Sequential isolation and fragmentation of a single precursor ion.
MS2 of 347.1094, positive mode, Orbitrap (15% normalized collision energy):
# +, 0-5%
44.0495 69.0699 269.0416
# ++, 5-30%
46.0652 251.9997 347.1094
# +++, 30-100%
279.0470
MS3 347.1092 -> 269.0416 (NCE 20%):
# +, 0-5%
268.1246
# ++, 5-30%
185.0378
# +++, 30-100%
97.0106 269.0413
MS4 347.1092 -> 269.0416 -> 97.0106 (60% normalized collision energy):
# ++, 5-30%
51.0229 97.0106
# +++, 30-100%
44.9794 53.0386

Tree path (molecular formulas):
C14H23N2O4S2+ -(C3H10O2)-> C11H13N2O2S2+
1. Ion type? [M+H]+
2. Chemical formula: C14H22N2O4S2
3. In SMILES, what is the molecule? CN(C)S(=O)(=O)c1cc(S(C)(=O)=O)ccc1NCC1CCC1
